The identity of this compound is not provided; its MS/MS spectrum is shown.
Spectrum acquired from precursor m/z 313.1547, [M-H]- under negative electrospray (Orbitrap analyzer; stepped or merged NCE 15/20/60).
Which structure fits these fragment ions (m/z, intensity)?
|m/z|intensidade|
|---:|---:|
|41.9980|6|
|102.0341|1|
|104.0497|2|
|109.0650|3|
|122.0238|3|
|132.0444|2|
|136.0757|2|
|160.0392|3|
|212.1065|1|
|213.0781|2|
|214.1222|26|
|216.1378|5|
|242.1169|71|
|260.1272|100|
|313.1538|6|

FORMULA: C18H22N2O3
SMILES: N#CCCN(Cc1ccccc1)C(=O)C1CCCCC1C(=O)O
